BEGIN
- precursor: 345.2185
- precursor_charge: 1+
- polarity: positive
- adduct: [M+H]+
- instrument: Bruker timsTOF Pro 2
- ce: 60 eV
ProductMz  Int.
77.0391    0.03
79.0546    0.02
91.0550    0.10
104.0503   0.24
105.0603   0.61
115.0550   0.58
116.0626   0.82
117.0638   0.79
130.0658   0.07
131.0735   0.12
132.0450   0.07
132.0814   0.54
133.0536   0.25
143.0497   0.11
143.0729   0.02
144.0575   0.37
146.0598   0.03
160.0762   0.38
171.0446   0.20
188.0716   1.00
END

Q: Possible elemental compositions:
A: C12H30ClFN6O2 (+2.7 ppm), C20H28N2O3 (+3.6 ppm), C15H26F2N6O (-7.0 ppm), C17H29F5O (-7.6 ppm); 26 CHNOPSFCl formulas within 10 ppm
Q: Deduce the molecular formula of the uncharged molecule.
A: C20H28N2O3
Q: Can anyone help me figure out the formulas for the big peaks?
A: 188.0716 C11H10NO2+; 160.0762 C10H10NO+; 144.0575 C10H8O+; 133.0536 C8H7NO+; 132.0814 C9H10N+; 116.0626 C9H8+; 115.0550 C9H7+; 104.0503 C7H6N+
Q: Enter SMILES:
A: CC(C)(C)C1CCN(C(=O)c2ccc3c(c2)CCCC(=O)N3)CCO1
